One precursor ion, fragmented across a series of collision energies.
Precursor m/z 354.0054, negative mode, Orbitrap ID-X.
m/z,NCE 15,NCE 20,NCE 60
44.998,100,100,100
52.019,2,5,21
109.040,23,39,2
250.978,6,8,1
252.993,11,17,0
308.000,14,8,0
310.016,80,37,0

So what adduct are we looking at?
[M+HCOO]-
Formula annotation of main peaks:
310.016 C13H10Cl2N3O2-; 308.000 C13H8Cl2N3O2-; 252.993 C11H7Cl2N2O-; 109.040 C5H5N2O-
Elemental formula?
C13H9Cl2N3O2
What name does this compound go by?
1-(3,4-dichlorobenzyl)-3-methyl-2,4-dioxo-1,2,3,4-tetrahydro-5-pyrimidinecarbonitrile
Give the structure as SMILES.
Cn1c(=O)c(C#N)cn(Cc2ccc(Cl)c(Cl)c2)c1=O
